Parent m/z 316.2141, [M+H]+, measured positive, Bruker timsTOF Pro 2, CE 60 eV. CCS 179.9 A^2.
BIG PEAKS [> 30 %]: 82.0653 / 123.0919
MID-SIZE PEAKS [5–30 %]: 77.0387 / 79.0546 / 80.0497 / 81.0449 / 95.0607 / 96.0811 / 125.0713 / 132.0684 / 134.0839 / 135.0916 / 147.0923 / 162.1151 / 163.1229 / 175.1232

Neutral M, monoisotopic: 315.2059. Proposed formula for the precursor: C17H26N5O+. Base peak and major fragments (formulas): 175.1232 C11H15N2+; 147.0923 C9H11N2+; 134.0839 C8H10N2+; 123.0919 C7H11N2+; 82.0653 C5H8N+. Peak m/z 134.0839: C8H10N2+. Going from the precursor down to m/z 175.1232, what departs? C6H11N3O. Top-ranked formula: C17H25N5O. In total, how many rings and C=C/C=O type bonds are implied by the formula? 8. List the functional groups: tertiary amine, pyrrolidine, imidazole. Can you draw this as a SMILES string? CCCc1nc(CN2CCCC2c2nc3c([nH]2)CCCC3)no1.
